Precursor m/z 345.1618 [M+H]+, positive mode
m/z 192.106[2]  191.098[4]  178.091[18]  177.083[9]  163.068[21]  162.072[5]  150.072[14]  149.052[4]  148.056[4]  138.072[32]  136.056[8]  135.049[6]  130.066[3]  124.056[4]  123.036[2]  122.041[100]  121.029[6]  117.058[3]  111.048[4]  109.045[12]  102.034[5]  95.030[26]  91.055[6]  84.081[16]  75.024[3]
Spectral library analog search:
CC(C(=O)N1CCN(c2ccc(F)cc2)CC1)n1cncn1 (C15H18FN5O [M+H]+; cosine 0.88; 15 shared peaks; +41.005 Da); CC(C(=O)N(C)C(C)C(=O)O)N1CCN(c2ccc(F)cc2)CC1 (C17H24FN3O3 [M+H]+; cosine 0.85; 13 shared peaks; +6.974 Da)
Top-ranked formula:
C19H21FN2O3
Structure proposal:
O=C(O)c1ccccc1OCCN1CCN(c2ccccc2F)CC1
Name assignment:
2-{2-[4-(2-fluorophenyl)piperazin-1-yl]ethoxy}benzoic acid
Instrument:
Bruker timsTOF Pro 2
Energy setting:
60 eV
Collision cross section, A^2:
178.1
